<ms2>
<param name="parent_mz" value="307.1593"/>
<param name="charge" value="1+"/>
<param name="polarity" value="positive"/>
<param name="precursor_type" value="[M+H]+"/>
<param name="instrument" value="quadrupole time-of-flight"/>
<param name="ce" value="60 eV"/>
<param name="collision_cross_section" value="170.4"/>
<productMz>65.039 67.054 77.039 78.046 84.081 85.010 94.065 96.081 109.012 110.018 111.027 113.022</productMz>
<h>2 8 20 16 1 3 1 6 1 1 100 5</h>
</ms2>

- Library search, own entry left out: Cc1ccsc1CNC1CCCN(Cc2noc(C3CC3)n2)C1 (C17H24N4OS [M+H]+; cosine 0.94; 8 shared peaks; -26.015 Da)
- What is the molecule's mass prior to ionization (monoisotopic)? 306.1514
- Formula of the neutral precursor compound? C15H22N4OS
- SMILES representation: Cc1nc(CN2CCCC(NCc3ccc(C)s3)C2)no1
